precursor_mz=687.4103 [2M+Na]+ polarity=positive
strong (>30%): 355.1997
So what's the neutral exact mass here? 332.2100. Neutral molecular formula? C19H28N2O3. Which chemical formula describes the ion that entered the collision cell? C38H56N4NaO6+. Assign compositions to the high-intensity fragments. 355.1997 C19H28N2NaO3+. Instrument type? Bruker timsTOF Pro 2. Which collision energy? 60 eV. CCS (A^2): 266.1.
